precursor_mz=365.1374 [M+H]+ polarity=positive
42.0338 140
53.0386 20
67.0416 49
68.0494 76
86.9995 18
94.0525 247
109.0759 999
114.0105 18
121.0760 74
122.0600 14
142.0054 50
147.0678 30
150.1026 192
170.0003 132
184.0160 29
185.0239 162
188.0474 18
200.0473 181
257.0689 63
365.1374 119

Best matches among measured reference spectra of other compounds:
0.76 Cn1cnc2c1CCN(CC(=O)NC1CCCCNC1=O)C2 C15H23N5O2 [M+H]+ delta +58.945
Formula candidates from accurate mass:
C17H21ClN4O3 (-0.3 ppm), C11H22F2N2O9 (+2.2 ppm), C16H25ClO7 (+3.4 ppm), C13H22F2N6S2 (-3.9 ppm); 55 CHNOPSFCl formulas within 5 ppm
Which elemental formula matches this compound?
C17H21ClN4O3
Functional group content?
amide, methoxy, tertiary amine, benzene ring, imidazole, aryl chloride
Predicted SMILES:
COc1cc(OC)c(NC(=O)CN2CCc3c(ncn3C)C2)cc1Cl
Instrument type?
Orbitrap ID-X, MSn scans merged into one pseudo-MS2
Which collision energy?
merged NCE 20/30/40/60
